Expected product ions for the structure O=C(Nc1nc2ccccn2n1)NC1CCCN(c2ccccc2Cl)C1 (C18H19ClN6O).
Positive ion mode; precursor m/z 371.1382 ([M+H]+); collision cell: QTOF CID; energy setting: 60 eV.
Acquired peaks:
> 30 %:
161.0464
5–30 %:
138.0115	166.0428	194.0740
≤ 5 %:
93.0460	111.0004	130.0658	133.0518	135.0674	140.0268	152.0267
CCS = 187.2
